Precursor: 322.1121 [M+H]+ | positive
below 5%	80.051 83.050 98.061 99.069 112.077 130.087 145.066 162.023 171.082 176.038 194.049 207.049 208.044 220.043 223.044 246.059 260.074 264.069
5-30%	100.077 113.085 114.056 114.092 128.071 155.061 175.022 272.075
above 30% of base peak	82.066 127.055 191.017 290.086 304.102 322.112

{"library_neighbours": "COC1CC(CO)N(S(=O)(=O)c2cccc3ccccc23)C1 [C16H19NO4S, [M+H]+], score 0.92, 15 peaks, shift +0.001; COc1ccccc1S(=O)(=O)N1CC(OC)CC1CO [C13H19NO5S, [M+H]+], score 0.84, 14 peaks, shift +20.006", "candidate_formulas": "C13H20FNO5S (+0.6 ppm), C16H19NO4S (+4.2 ppm), C17H20FNS2 (+8.4 ppm); 50 CHNOPSFCl formulas within 10 ppm", "formula": "C16H19NO4S", "fragments": "304.102 C16H18NO3S+; 290.086 C15H16NO3S+; 272.075 C15H14NO2S+; 191.017 C10H7O2S+; 175.022 C10H7OS+; 127.055 C10H7+; 114.092 C6H12NO+; 82.066 C5H8N+", "smiles": "COC1CC(CO)N(S(=O)(=O)c2ccc3ccccc3c2)C1", "instrument": "Bruker timsTOF Pro 2", "collision_energy": "20 eV"}
